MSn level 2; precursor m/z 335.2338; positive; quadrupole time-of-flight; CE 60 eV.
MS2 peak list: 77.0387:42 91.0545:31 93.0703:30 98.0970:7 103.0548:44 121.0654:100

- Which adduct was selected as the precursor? [M+H]+
- Candidate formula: C19H30N2O3
- Report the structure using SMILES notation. CC(C)COc1ccc(C(C)NC(=O)N2CCC(C(C)O)C2)cc1
